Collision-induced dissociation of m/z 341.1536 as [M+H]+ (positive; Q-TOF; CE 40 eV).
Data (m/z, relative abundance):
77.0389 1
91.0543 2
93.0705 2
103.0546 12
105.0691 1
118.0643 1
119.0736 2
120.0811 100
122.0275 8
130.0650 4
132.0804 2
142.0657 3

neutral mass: 340.1457
precursor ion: C16H25N2O4S+
fragments: 122.0275 C3H8NO2S+, 120.0811 C8H10N+, 103.0546 C8H7+
formula: C16H24N2O4S
rdbe: 6
groups: amide, sulfonamide, benzene ring, morpholine
smiles: O=S(=O)(CC)NCC(=O)N1CC(c2ccccc2)OCC1(C)C
